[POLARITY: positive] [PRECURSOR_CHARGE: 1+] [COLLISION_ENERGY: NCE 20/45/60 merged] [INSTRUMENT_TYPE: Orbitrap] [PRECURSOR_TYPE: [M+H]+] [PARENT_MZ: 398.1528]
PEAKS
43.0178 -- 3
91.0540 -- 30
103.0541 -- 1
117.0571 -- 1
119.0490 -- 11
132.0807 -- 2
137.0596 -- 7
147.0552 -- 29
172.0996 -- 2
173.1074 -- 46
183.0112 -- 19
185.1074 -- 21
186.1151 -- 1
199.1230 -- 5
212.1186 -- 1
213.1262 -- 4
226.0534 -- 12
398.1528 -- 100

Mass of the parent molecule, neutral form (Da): 397.1460
Label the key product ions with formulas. 226.0534 C10H12NO3S+, 199.1230 C13H15N2+, 185.1074 C12H13N2+, 183.0112 C8H7O3S+, 173.1074 C11H13N2+, 119.0490 C8H7O+, 91.0540 C7H7+, 43.0178 C2H3O+
Neutral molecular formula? C21H23N3O3S
In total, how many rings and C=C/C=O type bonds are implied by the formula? 12
Substructures: ketone, sulfonamide, benzene ring, pyrazole
Q: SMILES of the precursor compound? CC(=O)c1ccc(S(=O)(=O)NCCn2nc(C)c(-c3ccccc3)c2C)cc1
